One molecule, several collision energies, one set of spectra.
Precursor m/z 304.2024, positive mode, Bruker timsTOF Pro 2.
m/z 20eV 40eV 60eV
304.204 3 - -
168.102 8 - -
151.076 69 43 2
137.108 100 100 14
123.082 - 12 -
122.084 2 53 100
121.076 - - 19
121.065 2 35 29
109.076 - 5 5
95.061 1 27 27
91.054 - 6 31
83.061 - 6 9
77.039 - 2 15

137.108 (C8H13N2+) rules the low-energy spectrum, and 122.084 (C7H10N2+) rules the high-energy one.
{"adduct": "[M+H]+", "fragments": "151.076 C9H11O2+; 137.108 C8H13N2+; 123.082 C8H11O+; 122.084 C7H10N2+; 121.076 C7H9N2+; 121.065 C8H9O+; 95.061 C5H7N2+; 91.054 C7H7+", "formula": "C17H25N3O2", "smiles": "c1(CNCc2c[nH]nc2C(C)(C)C)cc(OC)ccc1OC"}
